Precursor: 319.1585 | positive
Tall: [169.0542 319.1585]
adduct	[M+H]+
formula	C16H22N4OS
smiles	Cc1ccc(C(C)C)c(OCCSc2nc(N)cc(N)n2)c1
instrument	Orbitrap ID-X
collision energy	20% (normalized)
